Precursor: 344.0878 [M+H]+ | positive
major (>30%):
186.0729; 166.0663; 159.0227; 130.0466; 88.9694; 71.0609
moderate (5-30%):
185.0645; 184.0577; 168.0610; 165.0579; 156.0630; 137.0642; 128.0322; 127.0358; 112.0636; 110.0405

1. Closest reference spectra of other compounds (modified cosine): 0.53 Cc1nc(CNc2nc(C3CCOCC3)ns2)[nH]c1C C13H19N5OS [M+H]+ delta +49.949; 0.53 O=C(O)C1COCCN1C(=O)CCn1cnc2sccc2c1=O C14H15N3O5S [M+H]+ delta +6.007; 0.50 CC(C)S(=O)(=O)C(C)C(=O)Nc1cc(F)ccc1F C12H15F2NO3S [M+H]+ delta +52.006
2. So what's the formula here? C14H15F2N3O3S
3. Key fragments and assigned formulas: 186.0729 C9H10F2NO+; 166.0663 C9H9FNO+; 130.0466 C6H6F2N+; 112.0636 C5H8N2O+; 71.0609 C3H7N2+
4. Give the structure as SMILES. CCc1noc(CS(=O)C(C)C(=O)Nc2c(F)cccc2F)n1
5. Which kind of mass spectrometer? Bruker timsTOF Pro 2
6. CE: 40 eV
7. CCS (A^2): 167.5
